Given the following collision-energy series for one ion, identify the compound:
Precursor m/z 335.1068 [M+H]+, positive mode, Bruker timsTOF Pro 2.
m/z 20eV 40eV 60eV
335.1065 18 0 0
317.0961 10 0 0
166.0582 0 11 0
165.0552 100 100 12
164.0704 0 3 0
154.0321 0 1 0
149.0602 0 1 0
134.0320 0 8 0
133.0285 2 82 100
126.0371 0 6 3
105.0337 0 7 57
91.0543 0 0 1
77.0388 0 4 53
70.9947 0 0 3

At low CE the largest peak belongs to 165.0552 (C9H9O3+); by high CE, 133.0285 (C8H5O2+) is largest.
Q: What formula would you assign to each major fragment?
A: 165.0552 C9H9O3+; 133.0285 C8H5O2+; 105.0337 C7H5O+; 77.0388 C6H5+
Q: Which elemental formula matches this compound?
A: C16H18N2O4S
Q: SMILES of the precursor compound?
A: CCc1nc(CC(=O)NCc2ccc(OC)c(C(=O)O)c2)cs1
